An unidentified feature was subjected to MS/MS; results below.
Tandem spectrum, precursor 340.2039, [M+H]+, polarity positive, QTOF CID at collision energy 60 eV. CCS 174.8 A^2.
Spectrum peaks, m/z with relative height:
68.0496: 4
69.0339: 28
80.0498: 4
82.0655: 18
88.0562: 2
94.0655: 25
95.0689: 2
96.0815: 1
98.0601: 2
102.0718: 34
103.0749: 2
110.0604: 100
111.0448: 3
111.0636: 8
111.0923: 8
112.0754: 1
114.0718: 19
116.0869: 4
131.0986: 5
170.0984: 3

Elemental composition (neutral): C17H26FN3O3
Give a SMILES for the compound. Cc1nc(CN2CC(F)CC2CNC(=O)C2CCOC2C)oc1C
